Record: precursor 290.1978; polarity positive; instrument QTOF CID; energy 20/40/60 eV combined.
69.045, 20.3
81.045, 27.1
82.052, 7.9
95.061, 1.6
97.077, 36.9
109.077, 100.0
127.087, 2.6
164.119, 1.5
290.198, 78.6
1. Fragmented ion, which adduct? [M+H]+
2. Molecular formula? C15H23N5O
3. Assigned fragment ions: 109.077 C6H9N2+, 97.077 C5H9N2+, 81.045 C4H5N2+
4. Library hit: (2S,3S)-N-[(1-ethyl-1H-imidazol-5-yl)methyl]-2-(1-ethyl-1H-pyrazol-5-yl)oxolan-3-amine
5. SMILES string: CCn1cncc1CNC1CCOC1c1ccnn1CC
